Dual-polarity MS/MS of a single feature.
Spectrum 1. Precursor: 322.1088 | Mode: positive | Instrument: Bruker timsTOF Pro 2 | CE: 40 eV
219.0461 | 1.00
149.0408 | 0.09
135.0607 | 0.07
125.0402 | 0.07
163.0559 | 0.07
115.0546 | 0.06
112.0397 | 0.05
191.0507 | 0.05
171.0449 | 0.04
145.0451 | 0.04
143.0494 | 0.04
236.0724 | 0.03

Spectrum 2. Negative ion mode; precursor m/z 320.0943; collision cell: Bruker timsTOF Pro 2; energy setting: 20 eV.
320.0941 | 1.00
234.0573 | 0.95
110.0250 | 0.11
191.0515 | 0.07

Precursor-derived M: 321.1015 from 322.1088 as [M+H]+; 321.1016 from 320.0943 as [M-H]-.
- Formula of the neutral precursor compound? C16H16FNO5
- Write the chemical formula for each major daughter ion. from the [M-H]- precursor, 234.0573 C12H9FNO3-; 191.0515 C11H8FO2-; 110.0250 C5H4NO2-
- Connectivity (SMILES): CC(CC(=O)O)NC(=O)c1ccc(COc2ccc(F)cc2)o1
